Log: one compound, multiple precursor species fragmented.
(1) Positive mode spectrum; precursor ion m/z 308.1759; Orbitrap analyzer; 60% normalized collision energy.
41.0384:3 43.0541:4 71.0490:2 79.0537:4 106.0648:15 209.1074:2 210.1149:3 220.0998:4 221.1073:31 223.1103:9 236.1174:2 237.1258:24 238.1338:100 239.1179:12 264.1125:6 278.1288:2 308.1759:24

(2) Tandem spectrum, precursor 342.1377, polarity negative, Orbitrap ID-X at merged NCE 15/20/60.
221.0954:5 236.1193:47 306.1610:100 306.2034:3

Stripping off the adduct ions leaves 307.1686 from 308.1759 as [M+H]+; 307.1683 from 342.1377 as [M+Cl]-.
What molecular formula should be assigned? C19H21N3O
Annotated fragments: from the [M+Cl]- precursor, 306.1610 C19H20N3O-, 236.1193 C15H14N3-, 221.0954 C14H11N3-
Name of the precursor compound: N-[2-METHYL-5-(6-METHYL-1H-1,3-BENZODIAZOL-2-YL)PHENYL]BUTANAMIDE
What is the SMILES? CCCC(=O)Nc1cc(-c2nc3ccc(C)cc3[nH]2)ccc1C
